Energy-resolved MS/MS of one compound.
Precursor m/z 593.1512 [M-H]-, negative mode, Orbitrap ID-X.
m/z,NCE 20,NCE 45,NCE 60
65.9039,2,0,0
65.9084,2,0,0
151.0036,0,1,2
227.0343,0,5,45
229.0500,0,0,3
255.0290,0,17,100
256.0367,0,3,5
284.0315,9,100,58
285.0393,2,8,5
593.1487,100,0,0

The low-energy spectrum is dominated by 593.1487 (C27H29O15-), the high-energy spectrum by 255.0290 (C14H7O5-).
Exercise: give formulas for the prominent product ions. 284.0315 C15H8O6-, 255.0290 C14H7O5-. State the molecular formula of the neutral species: C27H30O15. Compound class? Flavonoid glycosides. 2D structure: CC1OC(OC2C(Oc3c(-c4ccc(O)cc4)oc4cc(O)cc(O)c4c3=O)OC(CO)C(O)C2O)C(O)C(O)C1O. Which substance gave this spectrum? kaempferol 3-neohesperidoside.
